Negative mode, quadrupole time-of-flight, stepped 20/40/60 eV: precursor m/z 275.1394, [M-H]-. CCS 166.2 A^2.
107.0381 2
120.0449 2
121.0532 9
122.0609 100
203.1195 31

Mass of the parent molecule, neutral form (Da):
276.1474
Formula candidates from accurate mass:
C15H20N2O3 (-2.6 ppm), C11H16N8O (+7.1 ppm), C13H25O4P (-8.6 ppm), C11H24N4S2 (+8.8 ppm), C14H25ClO3 (-9.2 ppm); 14 CHNOPSFCl formulas within 10 ppm
Formula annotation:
C15H20N2O3
Interpreted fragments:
203.1195 C12H15N2O-, 122.0609 C7H8NO-, 121.0532 C7H7NO-
SMILES:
c1cc(C)cc(NC(=O)C2(C3(O)CNC3)CCC2)c1O
